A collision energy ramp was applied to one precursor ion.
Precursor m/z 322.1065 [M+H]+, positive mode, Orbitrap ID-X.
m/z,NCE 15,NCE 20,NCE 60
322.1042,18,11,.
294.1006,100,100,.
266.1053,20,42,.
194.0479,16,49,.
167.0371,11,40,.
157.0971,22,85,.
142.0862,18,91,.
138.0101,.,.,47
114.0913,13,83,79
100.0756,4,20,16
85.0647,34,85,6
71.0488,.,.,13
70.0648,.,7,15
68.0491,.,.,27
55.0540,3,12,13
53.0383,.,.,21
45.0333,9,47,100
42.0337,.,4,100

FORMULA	C14H16ClN5O2
SMILES	COC1(C)CN(C(=O)Cn2nnc(-c3ccc(Cl)cc3)n2)C1
